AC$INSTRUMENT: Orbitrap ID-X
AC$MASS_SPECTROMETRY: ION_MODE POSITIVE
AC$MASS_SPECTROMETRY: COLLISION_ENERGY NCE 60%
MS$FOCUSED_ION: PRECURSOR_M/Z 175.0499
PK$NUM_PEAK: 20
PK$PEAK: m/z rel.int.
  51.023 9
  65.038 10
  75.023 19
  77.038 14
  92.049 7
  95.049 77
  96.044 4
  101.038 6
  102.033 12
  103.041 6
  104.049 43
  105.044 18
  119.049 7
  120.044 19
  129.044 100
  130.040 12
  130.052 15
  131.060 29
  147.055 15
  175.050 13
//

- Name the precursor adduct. [M+H]+
- Suggest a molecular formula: C9H6N2O2
- Anyone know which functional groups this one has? carboxylic acid, benzene ring
- What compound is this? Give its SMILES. O=C(O)c1ccc2nccnc2c1
- Identify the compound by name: Quinoxaline-6-carboxylic acid
